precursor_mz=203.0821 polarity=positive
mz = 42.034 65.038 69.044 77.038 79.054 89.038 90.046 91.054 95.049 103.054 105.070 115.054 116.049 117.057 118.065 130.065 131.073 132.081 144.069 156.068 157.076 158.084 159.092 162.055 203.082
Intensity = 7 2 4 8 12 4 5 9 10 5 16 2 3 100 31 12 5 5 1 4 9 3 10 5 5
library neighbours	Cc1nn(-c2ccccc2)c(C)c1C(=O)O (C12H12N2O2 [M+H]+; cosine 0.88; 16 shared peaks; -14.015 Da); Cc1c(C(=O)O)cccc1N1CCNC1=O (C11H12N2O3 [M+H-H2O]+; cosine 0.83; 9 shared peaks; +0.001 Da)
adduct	[M+H]+
formula	C11H10N2O2
fragments	159.092 C10H11N2+, 157.076 C10H9N2+, 95.049 C6H7O+, 91.054 C7H7+, 79.054 C6H7+
smiles	Cc1cc(-n2ccnc2)ccc1C(=O)O
instrument	Orbitrap ID-X
collision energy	60% (normalized)
